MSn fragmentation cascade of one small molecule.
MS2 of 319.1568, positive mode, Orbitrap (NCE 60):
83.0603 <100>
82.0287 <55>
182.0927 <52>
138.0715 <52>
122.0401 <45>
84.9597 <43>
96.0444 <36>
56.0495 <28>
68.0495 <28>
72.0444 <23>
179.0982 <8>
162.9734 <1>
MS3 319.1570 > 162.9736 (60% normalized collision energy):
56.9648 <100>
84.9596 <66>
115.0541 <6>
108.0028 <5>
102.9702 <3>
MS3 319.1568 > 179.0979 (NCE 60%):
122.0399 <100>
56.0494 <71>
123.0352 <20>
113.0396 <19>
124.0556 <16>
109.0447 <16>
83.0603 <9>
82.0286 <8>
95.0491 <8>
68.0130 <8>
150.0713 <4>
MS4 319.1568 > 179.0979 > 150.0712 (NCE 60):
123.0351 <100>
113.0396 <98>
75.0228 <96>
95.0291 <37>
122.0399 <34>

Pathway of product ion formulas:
C16H20FN4O2+ -(C6H8N2O2)-> C10H12FN2+ -(CH3N)-> C9H9FN+
Adduct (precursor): [M+H]+
Elemental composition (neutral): C16H19FN4O2
Library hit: 6-[4-(2-fluorophenyl)piperazin-1-yl]-1,3-dimethyl-1,2,3,4-tetrahydropyrimidine-2,4-dione
Best-matching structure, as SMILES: Cn1c(N2CCN(c3ccccc3F)CC2)cc(=O)n(C)c1=O
